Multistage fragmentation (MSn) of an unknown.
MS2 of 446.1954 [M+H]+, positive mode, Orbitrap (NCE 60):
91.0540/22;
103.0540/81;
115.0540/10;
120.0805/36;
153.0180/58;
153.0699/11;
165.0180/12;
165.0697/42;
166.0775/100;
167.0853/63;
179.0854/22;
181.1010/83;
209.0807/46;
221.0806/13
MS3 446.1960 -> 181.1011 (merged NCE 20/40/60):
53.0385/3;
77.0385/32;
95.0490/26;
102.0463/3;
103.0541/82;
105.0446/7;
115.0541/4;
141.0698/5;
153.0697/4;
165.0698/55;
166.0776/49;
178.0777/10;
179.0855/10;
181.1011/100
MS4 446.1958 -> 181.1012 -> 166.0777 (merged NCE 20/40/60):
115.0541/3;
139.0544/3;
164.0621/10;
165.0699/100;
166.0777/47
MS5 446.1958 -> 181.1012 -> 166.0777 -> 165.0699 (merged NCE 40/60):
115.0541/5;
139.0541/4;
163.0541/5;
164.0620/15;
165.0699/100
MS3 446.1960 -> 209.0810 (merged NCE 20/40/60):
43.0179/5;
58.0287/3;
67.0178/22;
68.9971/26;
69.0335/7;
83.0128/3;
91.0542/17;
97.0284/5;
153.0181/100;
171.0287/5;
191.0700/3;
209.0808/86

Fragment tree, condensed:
C27H28NO5+ -(C13H15NO5)-> C14H13+ -(CH3)-> C13H10+ -(H)-> C13H9+
C27H28NO5+ -(C16H15NO)-> C11H13O4+
1. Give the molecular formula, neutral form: C27H27NO5
2. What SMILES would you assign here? CC1(C)CC(=O)c2c(O)cc(OCC(=O)NCC(c3ccccc3)c3ccccc3)cc2O1
